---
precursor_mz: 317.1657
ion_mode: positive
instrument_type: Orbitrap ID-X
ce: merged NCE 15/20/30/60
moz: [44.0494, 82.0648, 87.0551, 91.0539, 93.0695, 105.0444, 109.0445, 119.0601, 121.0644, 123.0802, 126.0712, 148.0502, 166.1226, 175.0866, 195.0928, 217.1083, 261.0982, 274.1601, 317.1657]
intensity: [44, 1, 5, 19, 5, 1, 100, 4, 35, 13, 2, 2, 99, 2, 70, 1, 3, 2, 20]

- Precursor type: [M+H]+
- Anyone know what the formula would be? C18H21FN2O2
- What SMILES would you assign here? Cc1cc(C)cc(OCCNC(=O)NCc2ccc(F)cc2)c1
